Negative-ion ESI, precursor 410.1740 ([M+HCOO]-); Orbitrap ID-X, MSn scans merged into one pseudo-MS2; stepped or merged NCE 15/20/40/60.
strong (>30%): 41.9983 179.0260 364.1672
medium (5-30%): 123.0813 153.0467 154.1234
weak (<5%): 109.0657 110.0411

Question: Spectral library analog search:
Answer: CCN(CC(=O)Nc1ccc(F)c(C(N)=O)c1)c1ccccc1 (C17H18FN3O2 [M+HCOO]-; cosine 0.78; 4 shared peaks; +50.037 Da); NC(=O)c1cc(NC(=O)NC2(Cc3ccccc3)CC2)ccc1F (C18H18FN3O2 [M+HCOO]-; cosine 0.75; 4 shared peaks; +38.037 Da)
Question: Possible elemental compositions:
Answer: C19H20FN7 (-1.7 ppm), C18H24FN3O4 (+2.0 ppm), C15H29Cl2N5O (+2.4 ppm), C12H26F3N3O6 (-4.3 ppm), C12H25FN7O3P (+4.8 ppm); 28 CHNOPSFCl formulas within 5 ppm
Question: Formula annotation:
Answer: C18H24FN3O4
Question: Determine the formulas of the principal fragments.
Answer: 364.1672 C18H23FN3O4-, 179.0260 C8H4FN2O2-, 41.9983 CNO-
Question: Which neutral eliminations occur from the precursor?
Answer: CH2O2 (formic acid from the adduct) to 364.1672
Question: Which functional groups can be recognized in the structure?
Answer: amide; alcohol; urea; benzene ring; morpholine; aryl fluoride
Question: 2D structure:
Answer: NC(=O)c1cc(NC(=O)N2CCOCC2C2CCCCC2O)ccc1F
